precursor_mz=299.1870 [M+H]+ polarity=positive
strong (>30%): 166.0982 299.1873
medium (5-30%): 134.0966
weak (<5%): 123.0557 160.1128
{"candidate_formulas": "C9H24ClFN8 (+0.3 ppm), C17H22N4O (+1.2 ppm), C9H26N6O3S (+3.4 ppm), C12H22F4N4 (+5.6 ppm); 17 CHNOPSFCl formulas within 10 ppm", "formula": "C17H22N4O", "fragments": "166.0982 C8H12N3O+; 134.0966 C9H12N+", "smiles": "Cc1cc(C(=O)NCCN2CCc3ccccc3C2)n(C)n1", "instrument": "Bruker timsTOF Pro 2", "collision_energy": "20 eV", "ccs": "175.0"}
